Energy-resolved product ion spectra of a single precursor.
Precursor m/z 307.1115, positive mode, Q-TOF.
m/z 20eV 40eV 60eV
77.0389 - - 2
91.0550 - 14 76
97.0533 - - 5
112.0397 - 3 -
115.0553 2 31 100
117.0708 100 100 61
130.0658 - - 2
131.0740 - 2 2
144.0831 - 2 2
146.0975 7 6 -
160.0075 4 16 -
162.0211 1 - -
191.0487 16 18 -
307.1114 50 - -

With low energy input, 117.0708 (C9H9+) is the prominent product ion; with high energy input, 115.0553 (C9H7+) is.
- Adduct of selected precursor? [M+H]+
- Can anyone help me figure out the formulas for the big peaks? 191.0487 C6H11N2O3S+, 160.0075 C5H6NO3S+, 117.0708 C9H9+, 115.0553 C9H7+, 91.0550 C7H7+
- What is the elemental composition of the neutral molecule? C15H18N2O3S
- Propose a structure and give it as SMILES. Cc1noc(C)c1S(=O)(=O)N(C)C1Cc2ccccc2C1
